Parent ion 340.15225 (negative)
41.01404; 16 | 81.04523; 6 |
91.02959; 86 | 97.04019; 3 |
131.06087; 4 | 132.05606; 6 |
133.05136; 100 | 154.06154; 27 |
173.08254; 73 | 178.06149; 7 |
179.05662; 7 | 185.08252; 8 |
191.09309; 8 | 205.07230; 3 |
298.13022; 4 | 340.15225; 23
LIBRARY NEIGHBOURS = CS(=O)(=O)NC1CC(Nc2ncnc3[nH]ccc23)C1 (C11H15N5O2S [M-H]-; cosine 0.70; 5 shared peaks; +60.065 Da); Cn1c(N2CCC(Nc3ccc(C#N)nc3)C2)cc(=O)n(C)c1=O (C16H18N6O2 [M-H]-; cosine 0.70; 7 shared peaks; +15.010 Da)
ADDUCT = [M-H]-
FORMULA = C16H19N7O2
SMILES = Cn1c(N2CCC(Nc3ncnn4cccc34)C2)cc(=O)n(C)c1=O
INSTRUMENT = Orbitrap ID-X
COLLISION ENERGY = NCE 30%
